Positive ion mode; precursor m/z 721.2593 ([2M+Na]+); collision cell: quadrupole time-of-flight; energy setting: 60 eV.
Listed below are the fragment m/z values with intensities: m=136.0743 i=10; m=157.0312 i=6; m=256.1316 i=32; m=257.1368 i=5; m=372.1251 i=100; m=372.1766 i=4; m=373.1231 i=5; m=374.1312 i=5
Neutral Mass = 349.1348
Formula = C18H23NO4S
Fragments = 372.1251 C18H23NNaO4S+; 136.0743 C6H11NNaO+
Smiles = CCS(=O)(=O)CC(C)N(C)C(=O)COc1ccc2ccccc2c1
